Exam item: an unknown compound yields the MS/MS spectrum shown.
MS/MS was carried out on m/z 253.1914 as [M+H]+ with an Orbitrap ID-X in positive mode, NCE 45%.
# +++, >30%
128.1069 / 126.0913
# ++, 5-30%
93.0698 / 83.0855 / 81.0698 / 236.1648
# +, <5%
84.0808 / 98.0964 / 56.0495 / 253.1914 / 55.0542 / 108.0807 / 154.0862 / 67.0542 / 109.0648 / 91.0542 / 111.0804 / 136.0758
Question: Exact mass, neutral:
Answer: 252.1838
Question: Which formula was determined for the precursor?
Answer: C14H25N2O2+
Question: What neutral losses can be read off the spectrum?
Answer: H3N (ammonia) to 236.1648
Question: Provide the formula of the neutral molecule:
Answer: C14H24N2O2
Question: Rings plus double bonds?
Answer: 4
Question: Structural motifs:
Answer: amide, alcohol, primary amine, piperidine, pyrrolidine
Question: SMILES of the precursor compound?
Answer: NC1CCCC(C(=O)N2C3CCC2CC(O)C3)C1
